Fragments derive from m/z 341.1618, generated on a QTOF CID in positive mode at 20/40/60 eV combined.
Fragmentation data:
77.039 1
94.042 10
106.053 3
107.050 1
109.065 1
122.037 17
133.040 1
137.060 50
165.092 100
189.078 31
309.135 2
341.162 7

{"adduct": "[M+H]+", "precursor_ion": "C18H21N4O3+", "formula": "C18H20N4O3", "smiles": "CCOc1cc(CNc2cc(-c3nc(C)no3)ccn2)ccc1OC"}
